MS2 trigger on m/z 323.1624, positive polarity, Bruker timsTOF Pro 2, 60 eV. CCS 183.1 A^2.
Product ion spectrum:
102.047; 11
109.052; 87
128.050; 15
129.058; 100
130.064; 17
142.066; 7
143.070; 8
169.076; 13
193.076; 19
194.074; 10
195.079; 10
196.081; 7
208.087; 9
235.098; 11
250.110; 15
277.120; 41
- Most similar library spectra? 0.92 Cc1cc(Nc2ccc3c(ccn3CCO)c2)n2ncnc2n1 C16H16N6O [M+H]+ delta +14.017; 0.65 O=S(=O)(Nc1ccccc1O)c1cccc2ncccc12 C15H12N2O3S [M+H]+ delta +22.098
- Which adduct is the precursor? [M+H]+
- Determine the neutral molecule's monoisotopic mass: 322.1542
- Based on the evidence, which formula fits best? C17H18N6O
- Formula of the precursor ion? C17H19N6O+
- Suggested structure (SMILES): COCCn1ccc2cc(Nc3cc(C)nc4ncnn34)ccc21
